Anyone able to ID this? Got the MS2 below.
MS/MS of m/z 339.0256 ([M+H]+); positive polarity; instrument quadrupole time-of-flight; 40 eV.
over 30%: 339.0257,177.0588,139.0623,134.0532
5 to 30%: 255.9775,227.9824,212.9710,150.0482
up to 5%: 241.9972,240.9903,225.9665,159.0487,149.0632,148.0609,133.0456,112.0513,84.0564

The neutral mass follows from [M+H]+ as 339.0256 - 1.0073 = 338.0183 Da.
Allowing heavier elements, C13H12BrFN4O fits at +1.4 ppm (RDBE 9).
Going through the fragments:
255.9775 C10H8BrFNO+, loss of C3H5N3
227.9824 C9H8BrFN+, loss of C4H5N3O
212.9710 C9H7BrF+, loss of C4H6N4O
139.0623 C5H7N4O+, loss of C8H6BrF
134.0532 C9H7F+, loss of C4H6BrN4O
Suggested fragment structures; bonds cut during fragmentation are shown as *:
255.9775 *C(=O)N1CCc2c(Br)ccc(F)c2C1
227.9824 *N1CCc2c(Br)ccc(F)c2C1
212.9710 *CCc1c(Br)ccc(F)c1C*
The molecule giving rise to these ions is Cn1nncc1C(=O)N1CCc2c(Br)ccc(F)c2C1 (C13H12BrFN4O).
